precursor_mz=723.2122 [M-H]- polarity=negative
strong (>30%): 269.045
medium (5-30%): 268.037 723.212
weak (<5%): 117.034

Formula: C33H40O18
Np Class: Shikimates and Phenylpropanoids; Flavonoids; Flavones
Smiles: CC1OC(OCC2OC(Oc3cc(O)c4c(=O)cc(-c5ccc(O)cc5)oc4c3)C(OC3OC(C)C(O)C(O)C3O)C(O)C2O)C(O)C(O)C1O
Name: Ligustroflavone
Main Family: Oleaceae
Instrument: Orbitrap ID-X
Collision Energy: merged NCE 20/45/60
